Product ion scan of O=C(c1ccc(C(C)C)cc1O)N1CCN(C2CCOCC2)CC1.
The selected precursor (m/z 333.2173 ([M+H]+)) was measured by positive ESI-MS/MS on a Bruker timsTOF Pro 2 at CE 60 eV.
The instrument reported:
<mz>79.0540 87.0916 91.0546 99.0920 107.0491 119.0494 120.0575 148.0525 163.0758 171.1487</mz>
<intensity>76 138 269 138 122 265 700 918 999 88</intensity>
Collision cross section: 189.8
